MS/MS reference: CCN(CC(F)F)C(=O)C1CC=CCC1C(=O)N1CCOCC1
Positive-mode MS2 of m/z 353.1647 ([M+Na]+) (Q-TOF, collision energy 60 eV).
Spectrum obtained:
strong (>30%): 194.097 196.113
medium (5-30%): 91.053 105.032 105.035 118.066 142.067 144.083
CCS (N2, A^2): 177.2
